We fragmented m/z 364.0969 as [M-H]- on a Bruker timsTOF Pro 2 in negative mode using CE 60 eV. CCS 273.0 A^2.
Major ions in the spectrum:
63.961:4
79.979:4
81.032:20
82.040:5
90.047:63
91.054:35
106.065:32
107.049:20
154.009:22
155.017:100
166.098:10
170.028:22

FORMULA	C16H19N3O5S
GROUPS	carboxylic acid; sulfonamide; benzene ring; pyrazole
SMILES	Cc1cc(S(=O)(=O)Nc2ccn(C3CCOCC3)n2)ccc1C(=O)O
